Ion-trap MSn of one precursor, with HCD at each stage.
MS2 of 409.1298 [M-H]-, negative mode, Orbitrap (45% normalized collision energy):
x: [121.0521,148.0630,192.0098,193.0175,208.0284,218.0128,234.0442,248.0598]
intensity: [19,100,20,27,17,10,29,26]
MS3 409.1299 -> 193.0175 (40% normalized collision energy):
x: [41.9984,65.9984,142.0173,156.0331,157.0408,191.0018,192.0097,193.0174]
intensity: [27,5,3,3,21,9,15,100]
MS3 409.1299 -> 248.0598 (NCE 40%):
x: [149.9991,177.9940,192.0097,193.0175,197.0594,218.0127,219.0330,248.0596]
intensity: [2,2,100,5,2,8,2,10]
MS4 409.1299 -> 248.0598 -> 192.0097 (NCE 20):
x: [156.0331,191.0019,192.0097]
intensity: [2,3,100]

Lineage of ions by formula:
C19H18ClN8O- -(C10H12N6)-> C9H6ClN2O-
C19H18ClN8O- -(C7H7N5)-> C12H11ClN3O- -(C3H6N)-> C9H5ClN2O-
Q: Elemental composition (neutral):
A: C19H19ClN8O
Q: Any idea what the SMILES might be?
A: c1(N2CCN(Cc3nc4ccc(Cl)cc4c(=O)[nH]3)CC2)cncc2nc(C)nn12
